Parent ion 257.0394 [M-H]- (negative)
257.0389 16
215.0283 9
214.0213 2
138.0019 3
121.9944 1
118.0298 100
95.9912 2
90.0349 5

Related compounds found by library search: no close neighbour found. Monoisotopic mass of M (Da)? 258.0463. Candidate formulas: C5H12ClFN6OS (+0.4 ppm), C11H4F2N6 (+0.5 ppm), C13H10N2O2S (+1.5 ppm), C10H9ClF2N4 (-6.6 ppm); 34 CHNOPSFCl formulas within 10 ppm. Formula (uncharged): C13H10N2O2S. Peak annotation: 215.0283 C11H7N2OS-. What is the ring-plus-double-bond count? 10. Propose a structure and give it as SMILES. Cc1oncc1-c1csc(-c2ccccc2O)n1. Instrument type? Bruker timsTOF Pro 2. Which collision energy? stepped 20/40/60 eV. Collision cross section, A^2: 155.2.
